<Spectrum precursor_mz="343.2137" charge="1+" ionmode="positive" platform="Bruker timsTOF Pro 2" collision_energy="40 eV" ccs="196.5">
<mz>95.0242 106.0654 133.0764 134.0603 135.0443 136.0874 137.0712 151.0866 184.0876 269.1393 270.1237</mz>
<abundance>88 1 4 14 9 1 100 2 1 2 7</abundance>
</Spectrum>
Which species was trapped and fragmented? [M+H]+
State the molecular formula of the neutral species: C19H26N4O2
What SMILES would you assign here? CCC(C)NC(=O)c1ccc(NC(=O)c2ccn(C(C)C)n2)c(C)c1
